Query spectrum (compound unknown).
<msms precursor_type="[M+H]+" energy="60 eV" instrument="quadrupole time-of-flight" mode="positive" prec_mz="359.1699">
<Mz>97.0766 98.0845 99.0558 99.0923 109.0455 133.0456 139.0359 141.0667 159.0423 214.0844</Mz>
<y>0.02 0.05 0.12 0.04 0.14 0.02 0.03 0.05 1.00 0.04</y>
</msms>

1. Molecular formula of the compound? C16H21F3N4O2
2. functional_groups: amide, imide, tertiary amine, urea, benzene ring, piperazine, trifluoromethyl
3. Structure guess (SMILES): NC(=O)NC(=O)CCN1CCN(Cc2cccc(C(F)(F)F)c2)CC1
